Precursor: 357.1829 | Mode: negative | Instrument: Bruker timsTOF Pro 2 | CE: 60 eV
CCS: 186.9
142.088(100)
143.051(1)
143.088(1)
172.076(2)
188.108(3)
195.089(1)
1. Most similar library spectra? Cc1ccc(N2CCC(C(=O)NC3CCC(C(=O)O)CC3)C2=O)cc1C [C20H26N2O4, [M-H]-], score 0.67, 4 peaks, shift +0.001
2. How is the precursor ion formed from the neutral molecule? [M-H]-
3. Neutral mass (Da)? 358.1893
4. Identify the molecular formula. C20H26N2O4
5. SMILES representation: CC(=O)N1CCc2ccccc2C1CC(=O)N1CC(C(=O)O)CC1(C)C
6. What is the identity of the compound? 1-[2-(2-acetyl-1,2,3,4-tetrahydroisoquinolin-1-yl)acetyl]-5,5-dimethylpyrrolidine-3-carboxylic acid
